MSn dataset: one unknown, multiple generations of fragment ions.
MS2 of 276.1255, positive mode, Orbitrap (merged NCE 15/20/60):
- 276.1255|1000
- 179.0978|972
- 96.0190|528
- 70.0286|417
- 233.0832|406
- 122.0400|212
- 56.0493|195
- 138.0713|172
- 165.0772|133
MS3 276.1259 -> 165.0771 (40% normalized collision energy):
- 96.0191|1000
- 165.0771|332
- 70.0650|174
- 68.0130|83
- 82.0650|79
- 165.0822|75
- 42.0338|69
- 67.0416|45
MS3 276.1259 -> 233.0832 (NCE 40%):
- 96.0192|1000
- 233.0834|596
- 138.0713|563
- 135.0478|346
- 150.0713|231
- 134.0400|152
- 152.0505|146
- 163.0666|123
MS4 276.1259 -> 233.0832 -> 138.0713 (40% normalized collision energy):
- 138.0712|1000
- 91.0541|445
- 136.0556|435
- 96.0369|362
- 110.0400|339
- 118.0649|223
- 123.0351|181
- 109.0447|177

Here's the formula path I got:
C13H15FN5O+ -(C6H6FN)-> C7H9N4O+
C13H15FN5O+ -(C2H5N)-> C11H10FN4O+ -(C3HN3O)-> C8H9FN+
ADDUCT: [M+H]+
FORMULA: C13H14FN5O
SMILES: O=C(c1cn[nH]n1)N1CCN(c2ccc(F)cc2)CC1
